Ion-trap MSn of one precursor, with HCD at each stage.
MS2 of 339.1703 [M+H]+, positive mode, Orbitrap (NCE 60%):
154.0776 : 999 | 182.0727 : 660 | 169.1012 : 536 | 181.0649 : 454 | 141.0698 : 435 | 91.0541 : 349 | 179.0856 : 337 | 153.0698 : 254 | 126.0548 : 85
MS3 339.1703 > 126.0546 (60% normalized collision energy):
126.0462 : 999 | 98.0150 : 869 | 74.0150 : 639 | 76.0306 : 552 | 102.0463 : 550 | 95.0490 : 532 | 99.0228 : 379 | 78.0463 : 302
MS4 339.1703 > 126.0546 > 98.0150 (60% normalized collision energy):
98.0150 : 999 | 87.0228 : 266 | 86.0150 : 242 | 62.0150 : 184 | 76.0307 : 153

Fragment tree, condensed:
C20H23N2O3+ -(C14H15NO)-> C6H8NO2+
Q: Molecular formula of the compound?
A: C20H22N2O3
Q: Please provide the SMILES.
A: Cc1ccc(Oc2ccccc2CNC(=O)C2CCNC(=O)C2)cc1
